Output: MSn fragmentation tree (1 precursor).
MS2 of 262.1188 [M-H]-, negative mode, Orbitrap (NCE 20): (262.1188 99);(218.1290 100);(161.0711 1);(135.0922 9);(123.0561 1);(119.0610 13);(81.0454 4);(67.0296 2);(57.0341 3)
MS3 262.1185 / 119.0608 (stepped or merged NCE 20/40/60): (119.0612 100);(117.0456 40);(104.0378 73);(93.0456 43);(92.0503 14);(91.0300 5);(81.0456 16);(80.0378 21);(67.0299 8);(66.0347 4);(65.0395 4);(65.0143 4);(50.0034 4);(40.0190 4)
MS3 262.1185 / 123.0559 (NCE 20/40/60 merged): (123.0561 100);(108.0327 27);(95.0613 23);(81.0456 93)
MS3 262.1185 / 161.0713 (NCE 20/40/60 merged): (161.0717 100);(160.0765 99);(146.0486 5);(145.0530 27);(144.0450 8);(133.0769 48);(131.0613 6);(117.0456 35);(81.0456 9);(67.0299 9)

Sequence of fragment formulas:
C13H16N3O3-, minus C6H9NO3 gives C7H7N2-
C13H16N3O3-, minus C7H9NO2 gives C6H7N2O-
C13H16N3O3-, minus C4H7NO2 gives C9H9N2O-
formula: C13H17N3O3
smiles: Cn1cncc1C1C(C(=O)O)CCC(=O)N1C1CC1
